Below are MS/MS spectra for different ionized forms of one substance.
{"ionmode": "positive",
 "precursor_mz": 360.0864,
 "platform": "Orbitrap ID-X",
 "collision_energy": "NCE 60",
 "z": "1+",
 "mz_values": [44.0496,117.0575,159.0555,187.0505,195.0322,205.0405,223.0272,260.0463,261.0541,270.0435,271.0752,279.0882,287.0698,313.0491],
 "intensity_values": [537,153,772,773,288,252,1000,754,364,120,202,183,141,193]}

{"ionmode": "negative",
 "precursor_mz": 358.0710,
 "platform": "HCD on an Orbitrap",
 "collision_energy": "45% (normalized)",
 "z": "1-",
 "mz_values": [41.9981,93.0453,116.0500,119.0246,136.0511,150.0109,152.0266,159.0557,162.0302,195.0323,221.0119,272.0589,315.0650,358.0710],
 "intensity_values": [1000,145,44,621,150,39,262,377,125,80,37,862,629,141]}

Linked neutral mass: 359.0791 from 360.0864 as [M+H]+, 359.0783 from 358.0710 as [M-H]-
1. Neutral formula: C16H14ClN5O3
2. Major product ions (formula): from the [M+H]+ precursor, 260.0463 C15H6N3O2+; 223.0272 C10H8ClN2O2+; 187.0505 C10H7N2O2+; 159.0555 C9H7N2O+; 44.0496 C2H6N+
3. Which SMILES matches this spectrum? NC(=O)c1ccc(NC(=O)c2ccc(Cl)c(N3CCNC3=O)c2)cn1
